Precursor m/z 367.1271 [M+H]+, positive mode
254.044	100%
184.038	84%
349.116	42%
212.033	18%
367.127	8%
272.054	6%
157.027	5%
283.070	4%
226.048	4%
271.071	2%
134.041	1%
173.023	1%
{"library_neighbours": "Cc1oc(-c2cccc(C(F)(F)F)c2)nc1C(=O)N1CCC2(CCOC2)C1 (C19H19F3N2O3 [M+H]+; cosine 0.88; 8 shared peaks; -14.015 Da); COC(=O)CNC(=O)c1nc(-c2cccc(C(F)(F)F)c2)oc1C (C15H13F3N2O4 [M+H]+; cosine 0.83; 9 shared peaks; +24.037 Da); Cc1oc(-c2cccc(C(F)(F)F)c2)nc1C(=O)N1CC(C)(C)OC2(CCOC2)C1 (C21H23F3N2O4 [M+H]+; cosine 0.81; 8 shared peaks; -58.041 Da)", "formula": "C18H17F3N2O3", "neutral_losses": "H2O (water) to 349.116", "groups": "amide, alcohol, benzene ring, pyrrolidine, trifluoromethyl", "smiles": "Cc1oc(-c2cccc(C(F)(F)F)c2)nc1C(=O)N1CC(O)C2(CC2)C1", "instrument": "Bruker timsTOF Pro 2", "collision_energy": "stepped 20/40/60 eV", "ccs": "188.6"}
